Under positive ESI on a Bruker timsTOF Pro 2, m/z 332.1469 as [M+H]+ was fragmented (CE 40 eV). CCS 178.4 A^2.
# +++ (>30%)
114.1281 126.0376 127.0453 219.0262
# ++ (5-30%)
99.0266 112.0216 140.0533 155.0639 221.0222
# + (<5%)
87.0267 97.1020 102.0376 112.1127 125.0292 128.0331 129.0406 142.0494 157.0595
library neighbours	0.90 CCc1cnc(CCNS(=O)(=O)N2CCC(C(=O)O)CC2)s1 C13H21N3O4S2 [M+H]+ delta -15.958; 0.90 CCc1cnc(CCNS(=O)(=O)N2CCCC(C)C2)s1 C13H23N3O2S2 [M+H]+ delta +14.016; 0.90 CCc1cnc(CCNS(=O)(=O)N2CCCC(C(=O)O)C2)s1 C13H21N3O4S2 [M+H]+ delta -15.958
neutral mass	331.1388
formula	C14H25N3O2S2
name	N-[2-(5-ethyl-1,3-thiazol-2-yl)ethyl]-3,5-dimethylpiperidine-1-sulfonamide
smiles	CCc1cnc(CCNS(=O)(=O)N2CC(C)CC(C)C2)s1
